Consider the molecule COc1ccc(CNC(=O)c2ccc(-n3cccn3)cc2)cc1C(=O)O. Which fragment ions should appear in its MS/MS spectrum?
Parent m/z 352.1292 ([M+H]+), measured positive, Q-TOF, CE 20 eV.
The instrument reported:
Low abundance: 133.029 [C8H5O2+], 200.083 [C11H10N3O+]
Less abundant: 171.056 [C10H7N2O+], 352.130 [C19H18N3O4+]
Abundant: 165.056 [C9H9O3+], 334.119 [C19H16N3O3+]
CCS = 175.7
